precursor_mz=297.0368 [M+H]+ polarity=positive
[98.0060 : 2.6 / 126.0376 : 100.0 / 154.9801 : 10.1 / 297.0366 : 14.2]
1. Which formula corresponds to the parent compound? C12H12N2O3S2
2. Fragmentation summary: 154.9801 C6H3O3S+, 126.0376 C6H8NS+
3. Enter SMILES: CCC(NC(=O)c1ccc(C(=O)O)s1)c1nccs1
4. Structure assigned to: 5-{[1-(1,3-thiazol-2-yl)propyl]carbamoyl}thiophene-2-carboxylic acid
5. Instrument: Bruker timsTOF Pro 2
6. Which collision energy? 20 eV
7. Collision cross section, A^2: 166.3
